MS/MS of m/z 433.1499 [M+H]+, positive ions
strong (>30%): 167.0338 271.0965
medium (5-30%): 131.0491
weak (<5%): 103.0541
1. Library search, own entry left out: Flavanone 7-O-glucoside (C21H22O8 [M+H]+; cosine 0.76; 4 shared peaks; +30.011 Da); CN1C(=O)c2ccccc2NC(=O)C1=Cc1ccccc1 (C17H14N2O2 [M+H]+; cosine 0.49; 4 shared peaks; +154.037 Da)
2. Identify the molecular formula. C22H24O9
3. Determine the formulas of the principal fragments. 271.0965 C16H15O4+, 167.0338 C8H7O4+, 131.0491 C9H7O+
4. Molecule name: 5-MethoxyPinocembroside
5. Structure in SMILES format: COc1cc(OC2OC(CO)C(O)C(O)C2O)cc2c1C(=O)CC(c1ccccc1)O2
6. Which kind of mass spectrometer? Orbitrap ID-X
7. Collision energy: NCE 15/20/60 merged
